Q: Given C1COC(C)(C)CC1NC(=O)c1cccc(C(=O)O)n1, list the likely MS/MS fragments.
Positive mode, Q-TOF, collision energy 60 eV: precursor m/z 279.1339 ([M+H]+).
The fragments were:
(64.019 3) (66.034 29) (67.057 16) (76.018 2)
(78.036 48) (80.064 18) (84.090 14) (94.030 100)
(95.014 3) (104.015 36) (107.074 2) (121.040 17)
(122.024 78) (149.034 4)
